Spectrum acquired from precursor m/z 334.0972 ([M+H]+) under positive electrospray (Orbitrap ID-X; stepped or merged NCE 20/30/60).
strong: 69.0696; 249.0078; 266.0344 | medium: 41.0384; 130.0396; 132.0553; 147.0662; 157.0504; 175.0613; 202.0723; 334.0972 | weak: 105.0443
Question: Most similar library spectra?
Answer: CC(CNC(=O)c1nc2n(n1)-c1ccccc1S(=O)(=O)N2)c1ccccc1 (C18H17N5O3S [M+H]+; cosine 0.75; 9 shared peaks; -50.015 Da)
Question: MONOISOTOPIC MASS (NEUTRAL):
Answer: 333.0896
Question: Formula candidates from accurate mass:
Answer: C14H15N5O3S (+1.1 ppm), C9H18F3N5OS2 (-1.7 ppm), C11H22ClFNO5P (-2.7 ppm); 37 CHNOPSFCl formulas within 5 ppm
Question: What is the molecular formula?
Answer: C14H15N5O3S
Question: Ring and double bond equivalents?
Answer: 10
Question: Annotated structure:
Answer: CC1(NC(=O)c2ccc3c(c2)S(=O)(=O)Nc2ncnn2-3)CCC1
